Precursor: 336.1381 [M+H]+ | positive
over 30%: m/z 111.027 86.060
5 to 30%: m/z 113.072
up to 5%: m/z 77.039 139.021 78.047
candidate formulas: C16H18F5NO (-0.1 ppm), C16H21N3O3S (+1.4 ppm), C14H26NO4PS (-3.6 ppm), C11H21F4N3O2S (+5.3 ppm); 57 CHNOPSFCl formulas within 10 ppm
formula: C16H21N3O3S
fragments: 113.072 C5H9N2O+, 111.027 C6H7S+, 86.060 C4H8NO+
smiles: CC(C)c1nnc(C2COCCN2C(=O)C(C)c2cccs2)o1
instrument: Bruker timsTOF Pro 2
collision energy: 40 eV
ccs: 177.4
